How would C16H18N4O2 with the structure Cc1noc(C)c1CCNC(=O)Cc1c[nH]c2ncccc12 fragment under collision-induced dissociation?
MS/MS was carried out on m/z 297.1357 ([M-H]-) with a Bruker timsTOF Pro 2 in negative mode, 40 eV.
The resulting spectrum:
[92.0510: 133 (C6H6N-) | 94.0296: 75 (C5H4NO-) | 96.0452: 21 (C5H6NO-) | 108.0452: 42 (C6H6NO-) | 110.0612: 160 (C6H8NO-) | 117.0459: 86 (C7H5N2-) | 117.0570: 20 | 129.0460: 1000 (C8H5N2-) | 131.0617: 860 (C8H7N2-) | 139.0873: 74 (C7H11N2O-) | 144.0570: 470 (C8H6N3-) | 157.0411: 30 (C9H5N2O-) | 158.0480: 44 (C9H6N2O-) | 174.0677: 38 (C9H8N3O-) | 297.1392: 31]
Collision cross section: 172.0
